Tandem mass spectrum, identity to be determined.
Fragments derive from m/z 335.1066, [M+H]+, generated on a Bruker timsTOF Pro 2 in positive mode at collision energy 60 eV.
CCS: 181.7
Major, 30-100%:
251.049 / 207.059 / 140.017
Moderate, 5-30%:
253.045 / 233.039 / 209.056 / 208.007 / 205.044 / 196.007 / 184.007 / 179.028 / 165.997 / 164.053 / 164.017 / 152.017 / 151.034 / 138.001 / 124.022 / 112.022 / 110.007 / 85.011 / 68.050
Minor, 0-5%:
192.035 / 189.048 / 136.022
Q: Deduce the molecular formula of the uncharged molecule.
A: C16H18N2O4S
Q: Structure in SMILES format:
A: Cc1c(C(=O)OCC2(C)COC2)sc2nc3n(c(=O)c12)CCC3
